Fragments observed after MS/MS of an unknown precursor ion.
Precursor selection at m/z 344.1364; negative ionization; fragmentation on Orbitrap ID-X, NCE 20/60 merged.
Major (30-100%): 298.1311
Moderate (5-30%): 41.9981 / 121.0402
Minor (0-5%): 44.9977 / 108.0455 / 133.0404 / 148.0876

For [M+HCOO]- the neutral molecule weighs 344.1364 - 44.9982 = 299.1382.
Accurate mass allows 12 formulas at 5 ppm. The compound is C15H17N5O2 (-0.1 ppm, 10 rings plus double bonds).
Annotated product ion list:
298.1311 C15H16N5O2-, loss of formic acid from the adduct (CH2O2)
121.0402 C6H5N2O-, loss of C10H13N3O3
41.9981 CNO-, loss of C15H18N4O3; cyanate
Cleaved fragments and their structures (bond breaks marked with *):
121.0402 *c1ccc(C(N)=O)nc1
The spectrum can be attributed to 5-[3-(1H-imidazol-2-yl)piperidine-1-carbonyl]pyridine-2-carboxamide, C15H17N5O2, NC(=O)c1ccc(C(=O)N2CCCC(c3ncc[nH]3)C2)cn1.
